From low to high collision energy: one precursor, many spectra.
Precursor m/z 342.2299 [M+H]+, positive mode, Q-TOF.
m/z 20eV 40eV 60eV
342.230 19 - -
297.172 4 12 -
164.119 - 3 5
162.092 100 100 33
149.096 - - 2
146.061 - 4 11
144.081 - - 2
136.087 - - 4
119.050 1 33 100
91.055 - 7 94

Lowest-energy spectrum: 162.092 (C10H12NO+) on top. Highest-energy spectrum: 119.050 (C8H7O+) on top.
FORMULA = C19H27N5O
SMILES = CCc1nc(C2CCN(C(=O)c3ccccc3CN(C)C)CC2)n[nH]1
NAME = ({2-[4-(5-ethyl-1H-1,2,4-triazol-3-yl)piperidine-1-carbonyl]phenyl}methyl)dimethylamine
